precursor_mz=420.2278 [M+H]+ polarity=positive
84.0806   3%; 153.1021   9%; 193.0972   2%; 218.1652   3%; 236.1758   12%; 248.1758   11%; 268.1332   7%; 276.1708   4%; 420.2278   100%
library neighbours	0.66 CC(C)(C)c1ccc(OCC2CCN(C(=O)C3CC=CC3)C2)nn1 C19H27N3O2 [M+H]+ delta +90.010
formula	C25H29N3O3
diagnostic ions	84.0806 = tetrahydropyridinium (piperidine type)
groups	amide, benzene ring, piperidine
smiles	CC(C)(C)c1ccc(=O)n(C2CCN(C(=O)COc3ccc4ccccc4c3)CC2)n1
instrument	Orbitrap ID-X
collision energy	NCE 20
